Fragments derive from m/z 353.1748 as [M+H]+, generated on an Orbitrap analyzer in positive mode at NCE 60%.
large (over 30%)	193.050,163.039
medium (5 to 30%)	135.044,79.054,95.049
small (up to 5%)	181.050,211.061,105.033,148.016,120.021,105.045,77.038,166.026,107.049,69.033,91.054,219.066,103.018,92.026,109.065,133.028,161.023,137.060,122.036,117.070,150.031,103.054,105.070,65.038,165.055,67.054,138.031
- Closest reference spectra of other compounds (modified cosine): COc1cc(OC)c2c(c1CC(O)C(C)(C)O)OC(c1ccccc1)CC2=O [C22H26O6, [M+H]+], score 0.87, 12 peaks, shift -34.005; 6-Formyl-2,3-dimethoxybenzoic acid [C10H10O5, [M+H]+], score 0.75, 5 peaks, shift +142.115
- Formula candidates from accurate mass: C22H24O4 (+0.2 ppm), C10H25ClN10S (+0.7 ppm), C19H25FO5 (-3.1 ppm), C17H24F4O3 (+3.9 ppm); 26 CHNOPSFCl formulas within 5 ppm
- What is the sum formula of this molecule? C22H24O4
- Which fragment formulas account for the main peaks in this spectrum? 193.050 C10H9O4+; 181.050 C9H9O4+; 163.039 C9H7O3+; 135.044 C8H7O2+; 79.054 C6H7+
- Seeing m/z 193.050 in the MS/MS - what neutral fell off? C12H16
- Into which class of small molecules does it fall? Flavans
- What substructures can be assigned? ketone; methoxy; benzene ring; prenyl
- Annotated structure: COc1cc(OC)c2c(c1CC=C(C)C)OC(c1ccccc1)CC2=O
- Which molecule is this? candidone
- It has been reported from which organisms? Tephrosia candida, Pongamia pinnata and 3 more
